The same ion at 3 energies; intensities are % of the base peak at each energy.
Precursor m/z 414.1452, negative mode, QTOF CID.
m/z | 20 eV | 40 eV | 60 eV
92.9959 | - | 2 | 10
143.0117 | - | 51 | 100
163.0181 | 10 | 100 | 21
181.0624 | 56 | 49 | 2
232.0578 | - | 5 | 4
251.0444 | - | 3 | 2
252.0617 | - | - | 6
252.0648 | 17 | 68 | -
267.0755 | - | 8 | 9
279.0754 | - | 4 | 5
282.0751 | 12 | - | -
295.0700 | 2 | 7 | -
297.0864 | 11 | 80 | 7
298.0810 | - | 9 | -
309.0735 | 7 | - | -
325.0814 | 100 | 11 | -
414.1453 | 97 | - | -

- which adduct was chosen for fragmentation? [M-H]-
- what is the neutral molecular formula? C19H21F4N3O3
- What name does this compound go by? 2-fluoro-N-[(oxan-4-yl)[3-(propan-2-yl)-1,2,4-oxadiazol-5-yl]methyl]-5-(trifluoromethyl)benzamide
- What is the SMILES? o1nc(C(C)C)nc1C(NC(=O)c1cc(C(F)(F)F)ccc1F)C1CCOCC1
